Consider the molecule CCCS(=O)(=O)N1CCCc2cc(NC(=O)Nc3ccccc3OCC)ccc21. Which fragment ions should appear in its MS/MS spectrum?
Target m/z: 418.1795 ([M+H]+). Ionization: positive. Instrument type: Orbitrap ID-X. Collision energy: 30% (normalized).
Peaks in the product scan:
109.0518	45 "C6H7NO+"
110.0596	145 "C6H8NO+"
138.0909	999 "C8H12NO+"
147.0913	51 "C9H11N2+"
